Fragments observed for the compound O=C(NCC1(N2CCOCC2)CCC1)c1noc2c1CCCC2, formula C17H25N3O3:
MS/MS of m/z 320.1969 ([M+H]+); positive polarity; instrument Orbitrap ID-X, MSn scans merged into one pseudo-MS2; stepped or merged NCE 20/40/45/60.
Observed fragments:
moz <- c(52.0181, 67.0540, 77.0384, 84.0805, 88.0754, 94.0649, 122.0598, 150.0548, 167.0814, 168.0654, 187.1229, 188.1069, 205.0972, 205.1335, 233.1285, 320.1970)
intensity <- c(60, 126, 40, 112, 178, 46, 97, 70, 116, 430, 102, 207, 49, 237, 104, 999)
